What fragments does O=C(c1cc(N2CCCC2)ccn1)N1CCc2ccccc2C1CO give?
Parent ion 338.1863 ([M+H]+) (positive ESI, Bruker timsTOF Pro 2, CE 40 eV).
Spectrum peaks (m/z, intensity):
**intense [>30%]** 147.0927
**moderate [5-30%]** 129.0708 146.0977 193.0981 320.1766
**faint [<5%]** 117.0707 119.0867 165.1022 174.1028 175.0876
